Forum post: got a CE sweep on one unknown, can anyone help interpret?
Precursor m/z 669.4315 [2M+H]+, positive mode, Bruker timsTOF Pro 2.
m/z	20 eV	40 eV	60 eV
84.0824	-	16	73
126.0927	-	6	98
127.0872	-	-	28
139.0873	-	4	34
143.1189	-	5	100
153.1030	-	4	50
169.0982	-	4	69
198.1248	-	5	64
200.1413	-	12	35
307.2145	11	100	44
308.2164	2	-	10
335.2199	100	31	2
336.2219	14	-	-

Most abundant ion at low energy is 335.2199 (C16H27N6O2+); at high energy it is 143.1189 (C7H15N2O+).
- Major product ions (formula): 335.2199 C16H27N6O2+, 169.0982 C8H13N2O2+, 153.1030 C8H13N2O+, 143.1189 C7H15N2O+, 139.0873 C7H11N2O+, 127.0872 C6H11N2O+, 126.0927 C7H12NO+, 84.0824 C5H10N+
- What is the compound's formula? C16H26N6O2
- Report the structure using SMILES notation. CC(=O)NC1CCCN(C(=O)Cn2nnnc2C2CCCCC2)C1
